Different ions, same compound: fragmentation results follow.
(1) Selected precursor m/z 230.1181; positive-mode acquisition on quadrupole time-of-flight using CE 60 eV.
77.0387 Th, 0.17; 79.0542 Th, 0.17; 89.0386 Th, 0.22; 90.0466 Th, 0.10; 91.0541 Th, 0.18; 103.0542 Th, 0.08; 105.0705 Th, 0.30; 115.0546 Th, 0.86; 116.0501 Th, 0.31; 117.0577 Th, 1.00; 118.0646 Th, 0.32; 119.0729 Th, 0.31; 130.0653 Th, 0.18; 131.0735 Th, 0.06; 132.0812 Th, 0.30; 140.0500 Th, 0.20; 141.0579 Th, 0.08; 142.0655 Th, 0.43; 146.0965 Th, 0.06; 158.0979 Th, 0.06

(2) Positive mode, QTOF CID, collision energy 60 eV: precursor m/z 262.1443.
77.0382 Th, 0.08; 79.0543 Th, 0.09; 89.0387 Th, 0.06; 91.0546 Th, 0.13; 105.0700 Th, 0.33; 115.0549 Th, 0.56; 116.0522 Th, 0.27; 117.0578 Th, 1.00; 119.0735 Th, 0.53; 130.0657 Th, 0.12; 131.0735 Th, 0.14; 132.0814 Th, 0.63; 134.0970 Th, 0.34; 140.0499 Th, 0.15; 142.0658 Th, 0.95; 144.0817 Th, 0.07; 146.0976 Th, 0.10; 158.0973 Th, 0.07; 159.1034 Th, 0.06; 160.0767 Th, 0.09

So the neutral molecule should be 261.1370 from 230.1181 as [M+H-CH3OH]+; 261.1370 from 262.1443 as [M+H]+.
FORMULA	C15H19NO3
FRAGMENTS	from the [M+H-CH3OH]+ precursor, 142.0655 C10H8N+, 119.0729 C8H9N+, 117.0577 C8H7N+, 116.0501 C8H6N+, 115.0546 C9H7+
SMILES	COC(=O)CCCC(=O)N1CCc2cc(C)ccc21
